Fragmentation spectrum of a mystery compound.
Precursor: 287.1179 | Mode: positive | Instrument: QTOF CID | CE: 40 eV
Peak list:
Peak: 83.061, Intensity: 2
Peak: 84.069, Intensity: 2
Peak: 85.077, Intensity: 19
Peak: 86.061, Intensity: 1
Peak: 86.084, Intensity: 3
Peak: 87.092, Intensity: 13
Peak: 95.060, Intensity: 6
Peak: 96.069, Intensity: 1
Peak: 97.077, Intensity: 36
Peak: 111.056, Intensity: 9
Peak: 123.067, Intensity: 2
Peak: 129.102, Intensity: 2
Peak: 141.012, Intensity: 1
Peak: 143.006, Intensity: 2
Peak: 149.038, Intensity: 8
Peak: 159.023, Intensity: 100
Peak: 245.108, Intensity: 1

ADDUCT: [M+H]+
NEUTRAL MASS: 286.1100
FORMULA: C11H18N4O3S
SMILES: CC(=O)N1CCN(S(=O)(=O)c2c(C)n[nH]c2C)CC1
